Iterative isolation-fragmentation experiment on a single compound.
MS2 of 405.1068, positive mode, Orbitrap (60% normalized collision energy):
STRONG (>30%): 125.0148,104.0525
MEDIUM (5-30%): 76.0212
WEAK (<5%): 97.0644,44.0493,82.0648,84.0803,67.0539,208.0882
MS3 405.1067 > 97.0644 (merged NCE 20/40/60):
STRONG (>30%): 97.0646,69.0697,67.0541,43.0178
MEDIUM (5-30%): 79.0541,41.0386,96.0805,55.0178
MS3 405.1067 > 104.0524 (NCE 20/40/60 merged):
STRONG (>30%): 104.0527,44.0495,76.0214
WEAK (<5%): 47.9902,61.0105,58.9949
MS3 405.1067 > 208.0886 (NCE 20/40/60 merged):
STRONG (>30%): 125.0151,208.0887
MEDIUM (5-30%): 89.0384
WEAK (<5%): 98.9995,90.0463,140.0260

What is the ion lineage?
C17H26ClN2O3S2+ -(C11H17ClN2O2S2)-> C6H9O+
C17H26ClN2O3S2+ -(C13H16ClNO3S)-> C4H10NS+
{"adduct": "[M+H]+", "formula": "C17H25ClN2O3S2", "smiles": "O=S(=O)(Cc1ccccc1Cl)NCC1(N2CCSCC2)CCOCC1"}
